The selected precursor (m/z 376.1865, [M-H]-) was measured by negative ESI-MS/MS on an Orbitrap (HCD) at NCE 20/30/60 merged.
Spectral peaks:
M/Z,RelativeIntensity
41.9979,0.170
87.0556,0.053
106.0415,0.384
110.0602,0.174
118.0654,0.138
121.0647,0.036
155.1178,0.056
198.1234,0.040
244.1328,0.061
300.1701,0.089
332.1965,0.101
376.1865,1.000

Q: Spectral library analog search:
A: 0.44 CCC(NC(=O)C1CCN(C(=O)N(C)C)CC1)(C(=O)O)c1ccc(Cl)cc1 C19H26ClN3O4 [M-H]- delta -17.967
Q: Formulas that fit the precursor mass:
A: C19H30ClF2NO2 (+1.2 ppm), C10H26F3N9OS (+1.2 ppm), C15H31F3NO4P (-1.3 ppm), C19H27N3O5 (-3.4 ppm), C11H28FN5O8 (+4.2 ppm); 31 CHNOPSFCl formulas within 5 ppm
Q: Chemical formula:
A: C19H27N3O5
Q: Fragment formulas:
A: 332.1965 C18H26N3O3-; 300.1701 C17H22N3O2-; 244.1328 C15H18NO2-; 155.1178 C8H15N2O-; 118.0654 C8H8N-; 110.0602 C6H8NO-; 87.0556 C3H7N2O-; 41.9979 CNO-
Q: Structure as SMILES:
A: COc1cc(C(=O)O)ccc1CCNC(=O)C1CCN(C(=O)N(C)C)CC1
